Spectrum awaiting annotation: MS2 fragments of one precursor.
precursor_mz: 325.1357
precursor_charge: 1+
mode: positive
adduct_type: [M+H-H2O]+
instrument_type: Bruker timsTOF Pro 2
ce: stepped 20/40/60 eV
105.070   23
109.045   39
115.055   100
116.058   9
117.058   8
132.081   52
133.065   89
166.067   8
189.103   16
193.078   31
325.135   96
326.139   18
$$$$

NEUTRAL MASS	342.1380
PRECURSOR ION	C19H18FN2O2+
DIAGNOSTIC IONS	109.045 = fluorobenzyl
FORMULA	C19H19FN2O3
GROUPS	amide; alcohol; benzene ring; aryl fluoride
SMILES	O=C(Cc1cccc(F)c1)NCC(=O)NC1c2ccccc2CC1O
